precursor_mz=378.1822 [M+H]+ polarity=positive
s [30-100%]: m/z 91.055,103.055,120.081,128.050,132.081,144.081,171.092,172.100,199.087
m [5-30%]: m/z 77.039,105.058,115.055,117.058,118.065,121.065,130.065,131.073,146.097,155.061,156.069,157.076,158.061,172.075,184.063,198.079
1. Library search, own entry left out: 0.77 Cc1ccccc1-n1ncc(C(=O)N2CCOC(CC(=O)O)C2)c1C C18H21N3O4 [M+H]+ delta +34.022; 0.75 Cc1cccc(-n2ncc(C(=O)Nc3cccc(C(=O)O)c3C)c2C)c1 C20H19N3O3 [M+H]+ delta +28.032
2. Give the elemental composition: C22H23N3O3
3. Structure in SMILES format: COC(=O)C(Cc1ccccc1)NC(=O)c1cnn(-c2ccc(C)cc2)c1C
4. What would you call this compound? methyl 2-{[5-methyl-1-(4-methylphenyl)-1H-pyrazol-4-yl]formamido}-3-phenylpropanoate
5. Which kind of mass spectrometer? Bruker timsTOF Pro 2
6. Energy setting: 60 eV
7. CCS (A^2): 198.2
